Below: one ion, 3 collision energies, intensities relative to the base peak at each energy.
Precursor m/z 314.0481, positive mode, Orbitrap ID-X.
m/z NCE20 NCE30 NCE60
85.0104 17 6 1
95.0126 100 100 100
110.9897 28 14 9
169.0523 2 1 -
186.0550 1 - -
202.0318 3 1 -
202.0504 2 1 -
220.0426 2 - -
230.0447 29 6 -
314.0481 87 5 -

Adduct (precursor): [M+H]+. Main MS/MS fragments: 230.0447 C12H8NO4+; 110.9897 C5H3OS+; 95.0126 C5H3O2+; 85.0104 C4H5S+. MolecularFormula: C16H11NO4S. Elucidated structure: N(C(=O)c1cccs1)c1cccc(OC(=O)c2ccco2)c1.
